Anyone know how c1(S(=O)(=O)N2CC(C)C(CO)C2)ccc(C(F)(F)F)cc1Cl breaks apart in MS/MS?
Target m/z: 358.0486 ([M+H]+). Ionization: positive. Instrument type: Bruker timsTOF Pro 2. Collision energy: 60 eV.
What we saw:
<productMz>80.0496 81.0575 82.0652 96.0810 143.0115 144.0189 178.9877</productMz>
<y>0.06 0.04 0.09 0.05 0.05 0.14 1.00</y>
Ion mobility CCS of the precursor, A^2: 168.8
